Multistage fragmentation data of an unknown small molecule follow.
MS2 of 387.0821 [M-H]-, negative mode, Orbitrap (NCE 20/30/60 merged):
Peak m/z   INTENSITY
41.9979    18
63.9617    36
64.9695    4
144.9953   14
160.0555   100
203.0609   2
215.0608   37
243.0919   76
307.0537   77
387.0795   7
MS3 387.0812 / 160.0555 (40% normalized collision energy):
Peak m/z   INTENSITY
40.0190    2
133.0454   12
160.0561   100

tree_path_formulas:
C19H16FN2O4S-, minus C12H4FN2O2 gives C7H12O2S-
What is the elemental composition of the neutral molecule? C19H17FN2O4S. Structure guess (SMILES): O=C(c1cc(-c2ccc(F)cc2)c[nH]1)N1CC(S(=O)(=O)Cc2ccco2)C1.
